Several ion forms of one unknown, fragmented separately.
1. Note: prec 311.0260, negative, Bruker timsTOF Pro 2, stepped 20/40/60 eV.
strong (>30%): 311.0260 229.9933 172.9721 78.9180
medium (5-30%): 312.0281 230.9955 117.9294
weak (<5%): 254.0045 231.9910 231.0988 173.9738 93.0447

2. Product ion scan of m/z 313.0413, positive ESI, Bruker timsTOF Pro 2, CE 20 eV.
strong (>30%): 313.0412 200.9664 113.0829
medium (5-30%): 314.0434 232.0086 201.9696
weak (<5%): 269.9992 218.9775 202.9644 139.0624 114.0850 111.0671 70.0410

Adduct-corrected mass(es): 312.0333 from 311.0260 as [M-H]-, 312.0340 from 313.0413 as [M+H]+.
Formula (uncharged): C10H13BrN6O
Which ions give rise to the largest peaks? from the [M+H]+ precursor, 232.0086 C7H11BrN3O+; 200.9664 C6H6BrN2O+; 113.0829 C4H9N4+
Elucidated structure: CCc1n[nH]c(C(=O)N(C)Cc2nnc[nH]2)c1Br
